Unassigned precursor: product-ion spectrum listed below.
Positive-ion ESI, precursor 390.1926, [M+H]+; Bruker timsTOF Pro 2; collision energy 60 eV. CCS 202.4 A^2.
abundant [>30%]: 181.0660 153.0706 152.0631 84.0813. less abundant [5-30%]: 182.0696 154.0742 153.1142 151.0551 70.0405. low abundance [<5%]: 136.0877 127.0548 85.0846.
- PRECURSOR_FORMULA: C22H24N5O2+
- Which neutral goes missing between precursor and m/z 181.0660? C9H15N5O
- Indicative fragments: 84.0813 = tetrahydropyridinium (piperidine type)
- Assigned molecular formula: C22H23N5O2
- Compute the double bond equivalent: 14
- Annotated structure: O=C(NCC(=O)N1CCCCC1c1nc[nH]n1)c1ccc(-c2ccccc2)cc1
